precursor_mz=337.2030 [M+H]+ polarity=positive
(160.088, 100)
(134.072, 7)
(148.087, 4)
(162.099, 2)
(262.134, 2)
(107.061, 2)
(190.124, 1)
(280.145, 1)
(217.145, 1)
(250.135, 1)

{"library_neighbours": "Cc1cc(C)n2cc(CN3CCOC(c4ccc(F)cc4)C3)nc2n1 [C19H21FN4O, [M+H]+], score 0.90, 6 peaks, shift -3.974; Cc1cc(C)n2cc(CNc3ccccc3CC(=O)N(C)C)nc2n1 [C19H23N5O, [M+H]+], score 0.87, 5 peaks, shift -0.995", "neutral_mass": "336.1950", "formula": "C20H24N4O", "smiles": "Cc1cc(C)n2cc(CN3CC(C)OC(c4ccccc4)C3)nc2n1", "name": "4-({5,7-dimethylimidazo[1,2-a]pyrimidin-2-yl}methyl)-2-methyl-6-phenylmorpholine", "instrument": "Bruker timsTOF Pro 2", "collision_energy": "40 eV", "ccs": "190.0"}
